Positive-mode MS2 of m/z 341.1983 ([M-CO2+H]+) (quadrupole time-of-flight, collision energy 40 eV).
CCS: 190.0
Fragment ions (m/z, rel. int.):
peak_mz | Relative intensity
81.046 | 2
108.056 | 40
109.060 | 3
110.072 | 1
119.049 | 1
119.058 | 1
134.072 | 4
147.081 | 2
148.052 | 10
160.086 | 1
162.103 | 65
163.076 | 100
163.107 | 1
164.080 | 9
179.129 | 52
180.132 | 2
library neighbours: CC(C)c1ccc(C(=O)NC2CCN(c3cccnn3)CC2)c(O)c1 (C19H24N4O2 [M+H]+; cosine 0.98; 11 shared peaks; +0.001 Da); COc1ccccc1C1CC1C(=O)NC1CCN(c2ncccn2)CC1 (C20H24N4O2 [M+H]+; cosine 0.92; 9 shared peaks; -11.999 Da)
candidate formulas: C20H24N4O4 (+2.9 ppm), C14H26F2N4O6 (-3.1 ppm), C20H24F4N2O (-4.2 ppm), C10H28N10O2S2 (-7.7 ppm); 81 CHNOPSFCl formulas within 10 ppm
formula: C20H24N4O4
precursor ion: C19H25N4O2+
fragments: 179.129 C9H15N4+, 163.076 C10H11O2+, 162.103 C9H12N3+
smiles: C1CN(C(=O)Cn2ccc(NC(=O)c3ccccc3OC3CCC3)n2)CCO1
name: 2-cyclobutoxy-N-{1-[2-(morpholin-4-yl)-2-oxoethyl]-1H-pyrazol-3-yl}benzamide
